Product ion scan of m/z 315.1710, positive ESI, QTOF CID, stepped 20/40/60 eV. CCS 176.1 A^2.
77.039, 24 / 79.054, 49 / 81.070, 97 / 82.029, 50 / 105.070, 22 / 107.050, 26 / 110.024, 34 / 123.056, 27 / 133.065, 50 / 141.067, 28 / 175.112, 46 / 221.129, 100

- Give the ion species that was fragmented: [M+H]+
- Uncharged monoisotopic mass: 314.1630
- Empirical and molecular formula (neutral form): C18H22N2O3
- Precursor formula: C18H23N2O3+
- Are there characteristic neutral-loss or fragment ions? 77.039 = phenyl
- Functional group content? amide; benzene ring
- Which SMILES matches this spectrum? Cc1cc(C(=O)N(C)C2CC(Oc3ccccc3)C2(C)C)on1
